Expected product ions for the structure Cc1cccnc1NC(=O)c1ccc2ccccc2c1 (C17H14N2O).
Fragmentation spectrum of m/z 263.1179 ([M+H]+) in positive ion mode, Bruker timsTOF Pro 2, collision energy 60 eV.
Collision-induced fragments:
LARGE, >30% | 127.0547 [C10H7+]
MEDIUM, 5-30% | 77.0387 [C6H5+],126.0470 [C10H6+]
SMALL, <5% | 101.0389
CCS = 160.1
